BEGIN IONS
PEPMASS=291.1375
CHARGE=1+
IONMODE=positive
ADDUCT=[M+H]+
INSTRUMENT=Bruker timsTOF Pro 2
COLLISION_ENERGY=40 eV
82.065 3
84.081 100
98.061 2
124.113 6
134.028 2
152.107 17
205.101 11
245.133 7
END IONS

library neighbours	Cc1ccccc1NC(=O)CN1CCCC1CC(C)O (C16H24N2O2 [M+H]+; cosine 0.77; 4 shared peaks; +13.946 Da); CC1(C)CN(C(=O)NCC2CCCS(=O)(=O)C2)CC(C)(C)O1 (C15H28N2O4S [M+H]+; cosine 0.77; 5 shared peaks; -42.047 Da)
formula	C12H22N2O4S
fragments	205.101 C8H17N2O2S+, 152.107 C9H14NO+, 84.081 C5H10N+
smiles	O=S1(=O)CCCN1C1CCCN(C(=O)C(C)(C)O)C1
